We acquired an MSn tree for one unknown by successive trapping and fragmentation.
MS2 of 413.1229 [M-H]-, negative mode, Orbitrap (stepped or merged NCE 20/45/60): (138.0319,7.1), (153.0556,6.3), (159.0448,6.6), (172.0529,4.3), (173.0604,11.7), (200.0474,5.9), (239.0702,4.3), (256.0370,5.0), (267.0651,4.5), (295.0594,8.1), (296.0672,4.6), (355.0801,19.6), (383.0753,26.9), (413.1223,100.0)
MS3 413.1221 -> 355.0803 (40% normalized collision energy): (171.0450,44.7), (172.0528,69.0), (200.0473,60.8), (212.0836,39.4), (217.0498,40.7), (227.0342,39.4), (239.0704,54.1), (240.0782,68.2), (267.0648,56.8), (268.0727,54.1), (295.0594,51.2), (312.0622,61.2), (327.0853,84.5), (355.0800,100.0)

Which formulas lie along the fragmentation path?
C22H21O8- -(C3H6O)-> C19H15O7-
{"formula": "C22H22O8", "np_class": "Shikimates and Phenylpropanoids / Lignans", "smiles": "COc1cc(C2c3cc4c(c(O)c3CC3COC(=O)C32)OCO4)cc(OC)c1OC", "name": "beta-Peltatin", "reported_from": "Podophyllum peltatum, Sinopodophyllum hexandrum and others"}
